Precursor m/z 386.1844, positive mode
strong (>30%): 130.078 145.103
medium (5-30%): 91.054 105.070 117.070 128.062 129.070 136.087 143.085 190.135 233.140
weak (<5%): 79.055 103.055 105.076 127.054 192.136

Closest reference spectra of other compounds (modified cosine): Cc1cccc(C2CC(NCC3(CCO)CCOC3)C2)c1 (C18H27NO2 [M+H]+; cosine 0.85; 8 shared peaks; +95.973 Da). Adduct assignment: [M+Na]+. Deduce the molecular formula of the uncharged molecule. C22H25N3O2. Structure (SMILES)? c1cc2c(cc1C)C(NC(=O)c1cccc(C(=O)N3CCCC3)n1)CCC2. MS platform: Bruker timsTOF Pro 2. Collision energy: 60 eV. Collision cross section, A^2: 278.0.
